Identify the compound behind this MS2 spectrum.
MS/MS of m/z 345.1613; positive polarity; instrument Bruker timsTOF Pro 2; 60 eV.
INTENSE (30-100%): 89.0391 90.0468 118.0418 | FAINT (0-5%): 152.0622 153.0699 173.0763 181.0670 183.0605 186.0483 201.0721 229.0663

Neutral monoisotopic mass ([M+H]+): 345.1613 - 1.0073 = 344.1540 Da
The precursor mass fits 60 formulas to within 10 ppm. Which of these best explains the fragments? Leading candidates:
C19H21FN2O3 +1.2 ppm, 100%
C15H20N8S +2.5 ppm, 99%
C22H20N2O2 +4.5 ppm, 98%
C19H24N2O2S -5.3 ppm, 98%
While C19H21FN2O3 and C15H20N8S explain an equal share of the peaks, the assignment goes to C19H21FN2O3 (+1.2 ppm, RDBE 10).
Going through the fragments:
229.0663 C14H10FO2+, loss of C5H12N2O
153.0699 C12H9+, loss of C7H13FN2O3
118.0418 C8H6O+, loss of C11H16FN2O2
90.0468 C7H6+, loss of C12H16FN2O3
89.0391 C7H5+, loss of C12H17FN2O3
Suggested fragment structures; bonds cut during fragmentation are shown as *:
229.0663 *C(=O)c1cccc(COc2cccc(F)c2)c1
118.0418 *Cc1cccc(C(*)=O)c1
90.0468 *Cc1cccc(*)c1
89.0391 *Cc1cccc(*)c1
The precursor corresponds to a C19H21FN2O3 species with structure CC(NC(=O)c1cccc(COc2cccc(F)c2)c1)C(=O)N(C)C.
